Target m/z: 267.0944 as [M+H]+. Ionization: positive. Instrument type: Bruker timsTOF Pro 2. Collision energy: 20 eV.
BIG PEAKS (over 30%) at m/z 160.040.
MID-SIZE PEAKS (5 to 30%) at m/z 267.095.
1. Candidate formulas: C14H16FO2P (-0.3 ppm), C13H12F2N2O2 (+1.7 ppm), C16H14N2S (-2.4 ppm), C18H15Cl (+3.4 ppm), C10H16ClF5 (+4.0 ppm); 24 CHNOPSFCl formulas within 10 ppm
2. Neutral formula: C13H12F2N2O2
3. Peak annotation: 160.040 C9H6NO2+
4. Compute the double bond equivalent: 8
5. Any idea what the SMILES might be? Cc1nc2c(C(=O)N3CC(F)C(F)C3)cccc2o1
